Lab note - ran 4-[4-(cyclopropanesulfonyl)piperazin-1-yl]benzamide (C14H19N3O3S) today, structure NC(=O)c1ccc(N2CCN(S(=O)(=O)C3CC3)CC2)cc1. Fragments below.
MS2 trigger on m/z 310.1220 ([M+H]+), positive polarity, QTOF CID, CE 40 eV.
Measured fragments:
Intense (30-100%): m/z 163.0872 [C9H11N2O+]
Moderate (5-30%): m/z 120.0813 [C8H10N+]; 160.1001 [C10H12N2+]; 293.0959 [C14H17N2O3S+]
